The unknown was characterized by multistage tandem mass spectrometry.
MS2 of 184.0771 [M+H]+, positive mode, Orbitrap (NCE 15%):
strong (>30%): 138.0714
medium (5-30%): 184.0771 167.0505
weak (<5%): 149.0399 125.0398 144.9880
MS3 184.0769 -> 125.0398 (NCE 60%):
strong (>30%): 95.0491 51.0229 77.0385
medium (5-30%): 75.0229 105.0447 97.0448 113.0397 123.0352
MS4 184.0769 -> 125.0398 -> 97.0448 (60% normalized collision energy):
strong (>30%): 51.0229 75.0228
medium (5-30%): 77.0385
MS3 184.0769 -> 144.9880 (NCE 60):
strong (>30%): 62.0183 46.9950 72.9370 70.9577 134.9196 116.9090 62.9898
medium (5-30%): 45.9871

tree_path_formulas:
C9H11FNO2+ -(C2H5NO)-> C7H6FO+ -(CO)-> C6H6F+
{"formula": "C9H10FNO2", "smiles": "NC(Cc1ccc(F)cc1)C(=O)O", "name": "p-FLUOROPHENYLALANINE"}
